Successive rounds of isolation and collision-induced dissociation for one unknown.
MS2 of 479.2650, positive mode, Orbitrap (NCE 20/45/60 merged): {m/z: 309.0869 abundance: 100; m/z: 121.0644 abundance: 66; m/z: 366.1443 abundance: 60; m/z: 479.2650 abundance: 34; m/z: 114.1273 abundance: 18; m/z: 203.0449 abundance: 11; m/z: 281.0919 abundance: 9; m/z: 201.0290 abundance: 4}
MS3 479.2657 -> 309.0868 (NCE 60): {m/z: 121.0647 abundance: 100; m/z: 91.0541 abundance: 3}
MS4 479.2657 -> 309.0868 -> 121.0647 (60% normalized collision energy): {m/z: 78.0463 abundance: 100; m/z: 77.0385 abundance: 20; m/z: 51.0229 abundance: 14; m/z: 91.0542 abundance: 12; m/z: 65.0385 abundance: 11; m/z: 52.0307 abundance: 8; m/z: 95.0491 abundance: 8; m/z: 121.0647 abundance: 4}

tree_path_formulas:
C27H35N4O4+ -(C10H22N2)-> C17H13N2O4+ -(C9H4N2O3)-> C8H9O+
Which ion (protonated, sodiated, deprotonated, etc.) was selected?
[M+H]+
Formula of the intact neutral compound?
C27H34N4O4
What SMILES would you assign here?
C1CCC(CC)N(CCCNC(=O)c2ccc3c(=O)n(Cc4ccc(OC)cc4)c(=O)[nH]c3c2)C1
